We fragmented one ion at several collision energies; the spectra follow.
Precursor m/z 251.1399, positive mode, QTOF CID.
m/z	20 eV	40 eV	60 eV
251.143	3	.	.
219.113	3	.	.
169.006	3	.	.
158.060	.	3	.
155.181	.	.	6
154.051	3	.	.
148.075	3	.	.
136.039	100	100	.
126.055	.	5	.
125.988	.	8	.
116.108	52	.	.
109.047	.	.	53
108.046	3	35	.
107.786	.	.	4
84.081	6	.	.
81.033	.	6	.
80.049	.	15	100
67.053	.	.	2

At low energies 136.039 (C7H6NO2+) dominates the spectrum; 80.049 (C5H6N+) does so at high energies.
1. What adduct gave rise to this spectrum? [M+H]+
2. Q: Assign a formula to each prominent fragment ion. 136.039 C7H6NO2+; 116.108 C6H14NO+; 108.046 C6H6NO+; 80.049 C5H6N+
3. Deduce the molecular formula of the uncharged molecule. C13H18N2O3
4. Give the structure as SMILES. COCCN(C(=O)c1ccc(C)[nH]c1=O)C1CC1
5. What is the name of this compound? N-cyclopropyl-N-(2-methoxyethyl)-6-methyl-2-oxo-1,2-dihydropyridine-3-carboxamide
